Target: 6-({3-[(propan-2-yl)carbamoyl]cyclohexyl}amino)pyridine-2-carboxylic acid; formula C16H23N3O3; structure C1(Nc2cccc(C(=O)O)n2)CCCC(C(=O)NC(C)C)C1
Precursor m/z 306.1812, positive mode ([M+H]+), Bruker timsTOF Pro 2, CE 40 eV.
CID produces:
HIGH (>30%): 81.071, 86.061, 93.045, 109.065, 168.139, 201.103
MID (5-30%): 83.086, 108.081, 121.040, 126.092, 173.108, 247.108
